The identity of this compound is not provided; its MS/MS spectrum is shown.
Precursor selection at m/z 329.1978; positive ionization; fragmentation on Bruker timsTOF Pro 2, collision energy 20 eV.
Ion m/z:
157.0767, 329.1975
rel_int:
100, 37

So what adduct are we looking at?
[M+H]+
How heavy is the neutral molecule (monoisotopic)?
328.1899
Parent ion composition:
C18H25N4O2+
Annotate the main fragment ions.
157.0767 C10H9N2+
Q: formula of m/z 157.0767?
C10H9N2+
Identify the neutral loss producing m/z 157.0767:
C8H16N2O2
So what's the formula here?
C18H24N4O2
Hydrogen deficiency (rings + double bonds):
9
Functional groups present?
amide, methoxy, tertiary amine, benzene ring, piperidine, pyrazole
Assigned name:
2-methoxy-N-(1-{[4-(1H-pyrazol-1-yl)phenyl]methyl}piperidin-4-yl)acetamide
Please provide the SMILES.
COCC(=O)NC1CCN(Cc2ccc(-n3cccn3)cc2)CC1
